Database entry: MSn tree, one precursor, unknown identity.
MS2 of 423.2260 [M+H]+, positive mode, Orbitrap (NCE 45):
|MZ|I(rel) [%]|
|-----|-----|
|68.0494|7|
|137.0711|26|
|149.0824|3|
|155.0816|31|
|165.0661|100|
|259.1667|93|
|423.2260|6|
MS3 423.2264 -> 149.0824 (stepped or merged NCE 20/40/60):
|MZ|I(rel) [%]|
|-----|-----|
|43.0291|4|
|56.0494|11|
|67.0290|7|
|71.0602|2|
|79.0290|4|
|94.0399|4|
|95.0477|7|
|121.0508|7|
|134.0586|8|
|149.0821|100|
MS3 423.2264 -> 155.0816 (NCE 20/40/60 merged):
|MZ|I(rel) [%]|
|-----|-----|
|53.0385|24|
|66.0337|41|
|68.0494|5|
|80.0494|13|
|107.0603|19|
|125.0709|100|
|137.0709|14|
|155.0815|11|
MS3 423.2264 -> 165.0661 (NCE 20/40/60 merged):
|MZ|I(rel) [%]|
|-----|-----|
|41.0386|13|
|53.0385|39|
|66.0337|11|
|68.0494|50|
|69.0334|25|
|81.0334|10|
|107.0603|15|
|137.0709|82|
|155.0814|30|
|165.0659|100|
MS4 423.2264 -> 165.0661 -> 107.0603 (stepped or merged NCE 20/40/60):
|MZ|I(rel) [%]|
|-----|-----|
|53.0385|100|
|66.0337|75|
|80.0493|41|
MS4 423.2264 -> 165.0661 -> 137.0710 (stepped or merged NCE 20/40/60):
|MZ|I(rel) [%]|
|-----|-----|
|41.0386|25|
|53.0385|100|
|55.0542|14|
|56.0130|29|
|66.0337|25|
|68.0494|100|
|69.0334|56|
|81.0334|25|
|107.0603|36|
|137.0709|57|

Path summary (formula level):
C21H27N8O2+ -(C14H18N4O2)-> C7H9N4+
C21H27N8O2+ -(C13H18N6)-> C8H9N2O2+ -(C2H2O2)-> C6H7N2+
C21H27N8O2+ -(C13H18N6)-> C8H9N2O2+ -(CO)-> C7H9N2O+
Question: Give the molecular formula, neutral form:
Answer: C21H26N8O2
Question: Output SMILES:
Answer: CCc1nnc2ccc(N3CC4CN(C(=O)Cn5cnc(C)c(C)c5=O)CC4C3)nn12
